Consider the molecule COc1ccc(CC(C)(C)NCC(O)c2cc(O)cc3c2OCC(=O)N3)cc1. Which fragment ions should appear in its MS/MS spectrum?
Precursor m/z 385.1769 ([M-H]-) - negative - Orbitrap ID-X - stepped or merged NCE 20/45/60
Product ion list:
[385.1755] 100 C21H25N2O5- | [343.1650] 33 C19H23N2O4- | [263.1024] 3 C13H15N2O4- | [217.0973] 4 C12H13N2O2- | [206.0449] 17 C10H8NO4- | [192.0293] 10 C9H6NO4- | [190.0501] 10 C10H8NO3- | [175.0266] 11 C9H5NO3- | [164.0345] 7 C8H6NO3- | [152.0346] 12 C7H6NO3- | [151.0267] 35 C7H5NO3- | [147.0318] 3 C8H5NO2- | [136.0396] 6 C7H6NO2- | [134.0479] 5 C7H6N2O- | [124.0397] 4 C6H6NO2- | [124.0160] 4 | [123.0320] 7 C6H5NO2- | [108.0212] 4 C6H4O2- | [106.0418] 5 C7H6O-
